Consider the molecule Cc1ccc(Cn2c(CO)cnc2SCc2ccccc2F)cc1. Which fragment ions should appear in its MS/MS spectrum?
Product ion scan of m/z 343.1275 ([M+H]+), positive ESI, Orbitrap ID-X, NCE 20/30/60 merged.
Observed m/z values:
strong (30-100%):
105.0696 [C8H9+], 109.0444, 221.0551 [C11H10FN2S+]
medium (5-30%):
79.0539 [C6H7+], 98.0599, 343.1277 [C19H20FN2OS+]
weak (0-5%):
70.0648, 103.0538, 239.0654 [C11H12FN2OS+], 313.1183 [C18H18FN2S+]
